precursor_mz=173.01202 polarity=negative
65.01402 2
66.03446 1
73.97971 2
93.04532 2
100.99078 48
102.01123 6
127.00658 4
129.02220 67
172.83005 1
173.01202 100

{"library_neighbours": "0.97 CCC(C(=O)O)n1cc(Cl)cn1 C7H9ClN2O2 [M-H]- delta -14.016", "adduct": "[M-H]-", "candidate_formulas": "C5H7N2O3P (-0.8 ppm), C6H7ClN2O2 (-1.8 ppm)", "formula": "C6H7ClN2O2", "precursor_ion": "C6H6ClN2O2-", "smiles": "CC(C(=O)O)n1cc(Cl)cn1", "instrument": "Orbitrap ID-X", "collision_energy": "NCE 20/60 merged"}
